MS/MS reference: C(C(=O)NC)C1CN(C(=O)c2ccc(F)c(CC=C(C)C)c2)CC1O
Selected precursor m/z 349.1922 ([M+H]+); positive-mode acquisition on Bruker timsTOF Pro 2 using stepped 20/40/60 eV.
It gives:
SHORT: m/z 74.0602 [C3H8NO+], 98.0603 [C5H8NO+], 150.0301
MEDIUM: m/z 68.0498 [C4H6N+], 109.0453 [C7H6F+], 115.0545, 123.0609, 128.0626 [C10H8+], 133.0454, 135.0609, 141.1028 [C7H13N2O+], 143.0861 [C11H11+], 147.0610 [C10H8F+], 148.0687 [C10H9F+], 349.1927 [C19H26FN2O3+]
TALL: m/z 191.0876 [C12H12FO+]
Collision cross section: 186.1
